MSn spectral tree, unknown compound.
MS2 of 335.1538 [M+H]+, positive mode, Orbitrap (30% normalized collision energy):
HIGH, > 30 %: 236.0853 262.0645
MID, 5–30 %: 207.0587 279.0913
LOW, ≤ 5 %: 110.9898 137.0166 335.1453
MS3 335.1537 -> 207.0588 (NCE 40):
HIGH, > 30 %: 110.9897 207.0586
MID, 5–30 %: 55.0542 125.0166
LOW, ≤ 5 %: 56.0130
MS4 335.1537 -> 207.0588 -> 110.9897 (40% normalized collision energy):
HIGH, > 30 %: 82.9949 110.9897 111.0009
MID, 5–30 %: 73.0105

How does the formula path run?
C16H23N4O2S+ -(C6H12N2O)-> C10H11N2OS+
FORMULA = C16H22N4O2S
SMILES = CC(C)(C)NC(=O)N1CCCC(c2nnc(-c3ccsc3)o2)C1
